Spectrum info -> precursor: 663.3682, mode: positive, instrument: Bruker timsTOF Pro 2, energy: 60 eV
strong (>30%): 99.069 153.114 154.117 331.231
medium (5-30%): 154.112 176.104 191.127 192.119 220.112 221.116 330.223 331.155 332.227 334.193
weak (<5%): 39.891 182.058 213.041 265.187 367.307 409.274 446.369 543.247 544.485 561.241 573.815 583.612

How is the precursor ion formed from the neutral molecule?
[2M+H]+
Suggest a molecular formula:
C17H22FN5O
What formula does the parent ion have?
C34H45F2N10O2+
Label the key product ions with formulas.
192.119 C12H15FN+; 153.114 C7H13N4+
What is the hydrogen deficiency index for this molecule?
9
Any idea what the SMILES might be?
c1cc(F)cc(CN2CCCC(C(=O)NCc3nncn3C)C2)c1
